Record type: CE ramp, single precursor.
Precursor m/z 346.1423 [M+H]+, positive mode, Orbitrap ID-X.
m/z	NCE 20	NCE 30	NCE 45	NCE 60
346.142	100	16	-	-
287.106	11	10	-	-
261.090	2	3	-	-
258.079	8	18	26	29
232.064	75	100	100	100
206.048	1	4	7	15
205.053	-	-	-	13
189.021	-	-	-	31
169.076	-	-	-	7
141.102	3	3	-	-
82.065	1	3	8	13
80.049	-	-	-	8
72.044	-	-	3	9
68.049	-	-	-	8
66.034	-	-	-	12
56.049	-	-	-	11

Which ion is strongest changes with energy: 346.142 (C17H21ClN5O+) at the low end, 232.064 (C12H11ClN3+) at the high end.
Formula	C17H20ClN5O
Smiles	CNC(=O)CN1CCN(c2ccc(-c3ccccc3Cl)nn2)CC1
